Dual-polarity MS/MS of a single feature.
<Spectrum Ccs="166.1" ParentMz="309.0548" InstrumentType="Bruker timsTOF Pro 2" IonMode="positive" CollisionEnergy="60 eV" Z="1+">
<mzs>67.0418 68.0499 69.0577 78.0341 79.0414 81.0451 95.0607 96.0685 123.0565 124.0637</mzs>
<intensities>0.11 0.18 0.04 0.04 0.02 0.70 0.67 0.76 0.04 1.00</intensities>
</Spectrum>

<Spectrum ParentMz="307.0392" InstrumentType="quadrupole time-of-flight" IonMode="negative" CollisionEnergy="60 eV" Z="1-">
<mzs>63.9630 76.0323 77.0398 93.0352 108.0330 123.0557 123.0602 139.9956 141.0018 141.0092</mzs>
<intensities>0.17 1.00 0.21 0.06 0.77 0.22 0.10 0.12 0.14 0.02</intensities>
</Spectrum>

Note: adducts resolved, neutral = 308.0475 from 309.0548 as [M+H]+; 308.0465 from 307.0392 as [M-H]-.
1. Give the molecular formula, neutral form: C13H12N2O5S
2. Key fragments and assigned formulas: from the [M+H]+ precursor, 124.0637 C6H8N2O+, 96.0685 C5H8N2+, 95.0607 C5H7N2+, 81.0451 C4H5N2+, 68.0499 C4H6N+
3. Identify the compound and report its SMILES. Cn1cccc(NS(=O)(=O)c2ccc(C(=O)O)cc2)c1=O
